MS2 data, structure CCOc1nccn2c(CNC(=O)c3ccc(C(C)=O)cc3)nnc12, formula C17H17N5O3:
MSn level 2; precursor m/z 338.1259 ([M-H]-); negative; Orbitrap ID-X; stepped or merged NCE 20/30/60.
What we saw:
{"peak_list": [[41.9979, 6, "CNO-"], [64.0059, 36], [90.0088, 11], [91.0167, 12], [92.0245, 15], [107.0116, 5], [108.0194, 3], [134.0223, 62, "C5H2N4O-"], [163.0613, 5, "C7H7N4O-"], [218.0667, 10, "C9H8N5O2-"], [310.0928, 4, "C15H12N5O3-"], [338.1235, 100, "C17H16N5O3-"]]}
